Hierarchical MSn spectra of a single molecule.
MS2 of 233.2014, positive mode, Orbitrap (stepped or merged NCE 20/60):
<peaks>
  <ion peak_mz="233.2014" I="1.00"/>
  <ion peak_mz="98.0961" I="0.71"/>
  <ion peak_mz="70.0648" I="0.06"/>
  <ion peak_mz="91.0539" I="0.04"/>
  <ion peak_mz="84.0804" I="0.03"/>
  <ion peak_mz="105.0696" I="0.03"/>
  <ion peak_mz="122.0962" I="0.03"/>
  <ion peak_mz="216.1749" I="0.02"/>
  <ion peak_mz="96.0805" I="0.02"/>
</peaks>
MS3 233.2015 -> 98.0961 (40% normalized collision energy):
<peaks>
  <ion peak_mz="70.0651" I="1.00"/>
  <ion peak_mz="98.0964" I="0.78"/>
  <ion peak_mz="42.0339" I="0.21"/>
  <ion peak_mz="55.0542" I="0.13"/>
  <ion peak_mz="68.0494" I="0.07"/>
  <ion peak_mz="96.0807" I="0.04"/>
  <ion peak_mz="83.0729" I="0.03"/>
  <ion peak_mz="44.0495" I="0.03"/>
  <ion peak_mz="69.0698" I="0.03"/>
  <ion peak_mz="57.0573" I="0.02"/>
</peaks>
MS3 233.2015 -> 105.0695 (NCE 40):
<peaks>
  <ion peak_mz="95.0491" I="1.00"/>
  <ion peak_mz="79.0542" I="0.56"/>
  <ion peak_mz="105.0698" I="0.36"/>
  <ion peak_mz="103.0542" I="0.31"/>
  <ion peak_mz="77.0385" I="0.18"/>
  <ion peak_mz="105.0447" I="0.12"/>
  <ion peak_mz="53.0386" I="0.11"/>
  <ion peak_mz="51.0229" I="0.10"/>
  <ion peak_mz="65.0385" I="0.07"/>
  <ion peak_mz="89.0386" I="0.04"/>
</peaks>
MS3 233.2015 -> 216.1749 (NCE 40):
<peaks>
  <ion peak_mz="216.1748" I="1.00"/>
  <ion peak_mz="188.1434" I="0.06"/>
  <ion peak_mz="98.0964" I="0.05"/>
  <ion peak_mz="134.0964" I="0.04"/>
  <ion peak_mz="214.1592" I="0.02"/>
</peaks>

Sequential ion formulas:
C15H25N2+ -(C9H13N)-> C6H12N+
C15H25N2+ -(C7H16N2)-> C8H9+
C15H25N2+ -(H3N)-> C15H22N+
Adduct: [M+H]+
Formula: C15H24N2
Class: Lupin alkaloids / Aloperine and related alkaloids
Np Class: Alkaloids; Lysine alkaloids; Quinolizidine alkaloids
Smiles: C1=C2CCCNC2C2CC1C1CCCCN1C2
Name: Aloperine
